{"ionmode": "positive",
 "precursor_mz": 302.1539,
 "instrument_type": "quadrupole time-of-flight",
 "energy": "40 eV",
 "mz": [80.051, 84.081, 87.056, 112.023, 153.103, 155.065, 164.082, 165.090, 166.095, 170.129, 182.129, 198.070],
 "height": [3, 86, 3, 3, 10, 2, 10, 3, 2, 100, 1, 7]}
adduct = [M+H]+
neutral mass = 301.1460
formula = C13H23N3O3S
rdbe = 4
smiles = CC1(CS(=O)(=O)N2CCCC(N3CCNC3=O)C2)CC1
name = 1-{1-[(1-methylcyclopropyl)methanesulfonyl]piperidin-3-yl}imidazolidin-2-one
